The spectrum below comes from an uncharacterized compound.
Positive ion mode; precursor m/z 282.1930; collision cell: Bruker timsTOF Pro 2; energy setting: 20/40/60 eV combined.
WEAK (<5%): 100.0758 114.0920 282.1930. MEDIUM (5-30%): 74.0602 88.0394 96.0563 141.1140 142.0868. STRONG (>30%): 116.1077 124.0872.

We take [M+H]+, so the intact neutral weighs 282.1930 - 1.0073 = 281.1857 Da.
At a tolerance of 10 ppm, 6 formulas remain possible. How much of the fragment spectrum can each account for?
C13H23N5O2 +2.0 ppm, 100%
C10H24FN5O3 -2.1 ppm, 46%
C11H28N3O3P -3.9 ppm, 41%
C12H28ClN3O2 -4.6 ppm, 29%
C12H27NO6 +6.7 ppm, 29%
C13H23N5O2 (+2.0 ppm, RDBE 5) gives the best fit to the product ions.
Explaining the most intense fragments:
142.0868 C7H12NO2+, loss of C6H12N4
124.0872 C6H10N3+, loss of C7H14N2O2
116.1077 C6H14NO+, loss of C7H10N4O
96.0563 C4H6N3+, loss of C9H18N2O2
88.0394 C3H6NO2+, loss of C10H18N4
The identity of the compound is N(Cc1nn(CC)nc1C)C(=O)N(CCO)C1CCC1, formula C13H23N5O2.
